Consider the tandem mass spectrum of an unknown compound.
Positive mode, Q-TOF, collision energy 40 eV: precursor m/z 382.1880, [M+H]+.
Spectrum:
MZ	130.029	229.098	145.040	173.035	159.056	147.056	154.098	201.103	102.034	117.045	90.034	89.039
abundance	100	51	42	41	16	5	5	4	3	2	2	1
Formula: C20H23N5O3
Smiles: C1C(c2nc(C)no2)CCN1C(=O)c1nn(CC(C)C)c(=O)c2ccccc12
